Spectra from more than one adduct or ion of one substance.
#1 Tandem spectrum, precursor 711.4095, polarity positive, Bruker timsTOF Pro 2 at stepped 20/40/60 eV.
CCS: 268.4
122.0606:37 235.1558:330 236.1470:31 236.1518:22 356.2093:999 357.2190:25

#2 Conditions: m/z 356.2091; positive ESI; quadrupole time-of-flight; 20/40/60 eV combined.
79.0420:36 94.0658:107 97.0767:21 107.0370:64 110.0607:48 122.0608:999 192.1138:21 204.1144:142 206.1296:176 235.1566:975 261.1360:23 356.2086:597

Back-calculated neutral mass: 355.2011 from 711.4095 as [2M+H]+; 355.2018 from 356.2091 as [M+H]+.
What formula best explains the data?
C19H25N5O2
Fragment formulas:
from the [M+H]+ precursor, 235.1566 C12H19N4O+; 206.1296 C11H16N3O+; 204.1144 C11H14N3O+; 122.0608 C7H8NO+; 94.0658 C6H8N+
Top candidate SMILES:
CCc1[nH]ccc1C(=O)N1CCC(c2cc(O)nc(N3CCCC3)n2)C1
